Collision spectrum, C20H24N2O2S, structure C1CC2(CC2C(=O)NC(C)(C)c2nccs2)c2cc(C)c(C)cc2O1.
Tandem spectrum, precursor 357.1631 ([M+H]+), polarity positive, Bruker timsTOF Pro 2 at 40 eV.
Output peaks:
215.1075 ... 370
200.0840 ... 796
187.1130 ... 232
185.0606 ... 62
173.0967 ... 93
172.0890 ... 90
159.0816 ... 65
126.0380 ... 1000
Collision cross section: 177.5
